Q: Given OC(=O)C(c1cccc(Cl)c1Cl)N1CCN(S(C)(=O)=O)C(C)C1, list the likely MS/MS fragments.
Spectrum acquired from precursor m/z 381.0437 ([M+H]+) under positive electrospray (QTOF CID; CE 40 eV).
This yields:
# big peaks (above 30% of base peak)
158.9767 [C7H5Cl2+]	174.9717 [C7H5Cl2O+]	202.0187 [C9H10Cl2N+]	202.9665 [C8H5Cl2O2+]	246.0085 [C10H10Cl2NO2+]	335.0388 [C13H17Cl2N2O2S+]
# mid-size peaks (5-30%)
146.9770 [C6H5Cl2+]	179.0849 [C6H15N2O2S+]
